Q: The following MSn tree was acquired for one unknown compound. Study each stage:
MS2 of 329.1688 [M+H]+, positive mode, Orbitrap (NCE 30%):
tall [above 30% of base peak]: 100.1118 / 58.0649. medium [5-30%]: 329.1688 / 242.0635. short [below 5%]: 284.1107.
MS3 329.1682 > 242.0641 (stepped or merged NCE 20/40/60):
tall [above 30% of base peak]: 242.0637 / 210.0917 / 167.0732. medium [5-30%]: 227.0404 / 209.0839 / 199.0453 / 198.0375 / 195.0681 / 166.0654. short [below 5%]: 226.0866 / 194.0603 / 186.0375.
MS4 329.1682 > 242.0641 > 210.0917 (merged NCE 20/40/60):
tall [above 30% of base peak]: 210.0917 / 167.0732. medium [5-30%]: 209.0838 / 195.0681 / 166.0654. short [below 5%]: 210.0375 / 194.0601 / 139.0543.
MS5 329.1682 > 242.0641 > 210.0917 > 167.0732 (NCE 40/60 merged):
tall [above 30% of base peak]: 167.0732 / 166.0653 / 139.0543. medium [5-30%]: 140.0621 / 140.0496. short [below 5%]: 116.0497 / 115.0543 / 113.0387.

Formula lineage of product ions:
C19H25N2OS+ -(C5H13N)-> C14H12NOS+ -(S)-> C14H12NO+ -(C2H3O)-> C12H9N+
formula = C19H24N2OS
class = Organoheterocyclic compounds > Benzothiazines > Phenothiazines
name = Levomepromazine
smiles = N(C)(C)CC(C)CN1c2ccccc2Sc2ccc(OC)cc21
